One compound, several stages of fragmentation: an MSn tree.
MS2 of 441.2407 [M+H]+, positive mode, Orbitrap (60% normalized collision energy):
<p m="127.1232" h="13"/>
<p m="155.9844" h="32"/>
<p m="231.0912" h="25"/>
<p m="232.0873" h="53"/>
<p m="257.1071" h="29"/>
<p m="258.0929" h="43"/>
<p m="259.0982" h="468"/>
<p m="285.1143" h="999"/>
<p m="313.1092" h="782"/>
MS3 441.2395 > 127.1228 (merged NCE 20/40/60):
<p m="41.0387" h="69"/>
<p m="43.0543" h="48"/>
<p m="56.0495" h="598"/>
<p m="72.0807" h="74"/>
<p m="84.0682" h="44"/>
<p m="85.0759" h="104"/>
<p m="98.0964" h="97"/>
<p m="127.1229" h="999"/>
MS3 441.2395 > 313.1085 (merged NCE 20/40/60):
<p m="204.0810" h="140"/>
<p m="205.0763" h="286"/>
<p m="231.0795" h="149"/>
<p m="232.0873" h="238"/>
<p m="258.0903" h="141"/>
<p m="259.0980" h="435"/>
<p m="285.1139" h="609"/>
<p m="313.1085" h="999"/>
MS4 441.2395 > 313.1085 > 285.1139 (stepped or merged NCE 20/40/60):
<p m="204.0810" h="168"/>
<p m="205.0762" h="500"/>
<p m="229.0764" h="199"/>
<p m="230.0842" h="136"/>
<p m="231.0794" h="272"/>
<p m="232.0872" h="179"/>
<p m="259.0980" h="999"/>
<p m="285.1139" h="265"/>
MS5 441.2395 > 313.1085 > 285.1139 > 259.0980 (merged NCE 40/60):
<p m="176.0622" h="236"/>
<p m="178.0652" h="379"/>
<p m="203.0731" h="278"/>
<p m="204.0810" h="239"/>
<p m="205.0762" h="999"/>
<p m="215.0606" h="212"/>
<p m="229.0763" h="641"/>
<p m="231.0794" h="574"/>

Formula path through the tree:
C26H29N6O+ -(C19H14N4O)-> C7H15N2+
C26H29N6O+ -(C7H16N2)-> C19H13N4O+ -(CO)-> C18H13N4+ -(C2H2)-> C16H11N4+
Candidate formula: C26H28N6O. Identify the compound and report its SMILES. C(C)(C)N1CCN(Cc2cnc(-c3cc(-c4cccc5[nH]ccc45)cc4[nH]ncc34)o2)CC1. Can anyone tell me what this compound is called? nemiralisib.
